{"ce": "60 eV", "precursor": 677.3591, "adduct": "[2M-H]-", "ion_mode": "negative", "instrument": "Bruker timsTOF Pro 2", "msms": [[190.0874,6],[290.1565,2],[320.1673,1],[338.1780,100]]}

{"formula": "C21H25NO3", "fragments": "338.1780 C21H24NO3-; 190.0874 C11H12NO2-", "rdbe": "10", "groups": "amide; phenol; benzene ring", "smiles": "CC(C)(C)c1ccc(O)c(NC(=O)c2cccc(C3CCOC3)c2)c1"}
